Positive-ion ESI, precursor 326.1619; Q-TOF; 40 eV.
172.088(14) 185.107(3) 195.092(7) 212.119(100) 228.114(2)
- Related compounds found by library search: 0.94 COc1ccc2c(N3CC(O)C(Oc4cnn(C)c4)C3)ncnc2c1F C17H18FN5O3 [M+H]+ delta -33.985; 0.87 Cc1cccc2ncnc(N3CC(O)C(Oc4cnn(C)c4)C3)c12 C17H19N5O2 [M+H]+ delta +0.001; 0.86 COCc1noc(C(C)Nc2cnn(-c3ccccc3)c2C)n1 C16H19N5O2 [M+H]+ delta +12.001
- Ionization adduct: [M+H]+
- Candidate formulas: C17H19N5O2 (+2.3 ppm), C12H20ClN9 (+4.9 ppm), C14H25F2NO3S (+7.1 ppm), C15H29Cl2NO2 (-9.0 ppm); 31 CHNOPSFCl formulas within 10 ppm
- Molecular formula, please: C17H19N5O2
- Assign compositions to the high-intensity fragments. 212.119 C13H14N3+, 195.092 C13H11N2+, 172.088 C10H10N3+
- Top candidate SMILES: Cc1ccc2ncnc(N3CC(O)C(Oc4cnn(C)c4)C3)c2c1
